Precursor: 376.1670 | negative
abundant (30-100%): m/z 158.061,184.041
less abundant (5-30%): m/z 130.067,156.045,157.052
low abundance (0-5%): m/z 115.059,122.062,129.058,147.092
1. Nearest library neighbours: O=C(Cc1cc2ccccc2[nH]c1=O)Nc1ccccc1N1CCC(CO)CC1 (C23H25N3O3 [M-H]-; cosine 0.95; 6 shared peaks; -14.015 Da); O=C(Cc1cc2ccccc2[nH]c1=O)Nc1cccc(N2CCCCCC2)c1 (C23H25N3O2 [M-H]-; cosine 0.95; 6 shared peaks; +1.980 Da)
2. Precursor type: [M-H]-
3. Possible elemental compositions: C22H23N3O3 (+0.9 ppm), C15H23N9OS (-0.9 ppm), C14H24F5N3O3 (+1.3 ppm), C20H25F2N3S (+1.5 ppm), C14H30F2NO6P (-9.6 ppm); 73 CHNOPSFCl formulas within 10 ppm
4. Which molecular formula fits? C22H23N3O3
5. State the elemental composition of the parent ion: C22H22N3O3-
6. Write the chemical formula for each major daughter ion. 184.041 C11H6NO2-; 158.061 C10H8NO-; 130.067 C9H8N-
7. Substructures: amide; aniline nitrogen; benzene ring; pyridine; morpholine
8. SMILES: Cc1c(NC(=O)Cc2cc3ccccc3[nH]c2=O)cccc1N1CCOCC1
9. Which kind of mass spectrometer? Bruker timsTOF Pro 2
10. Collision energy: 60 eV
11. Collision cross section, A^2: 198.9
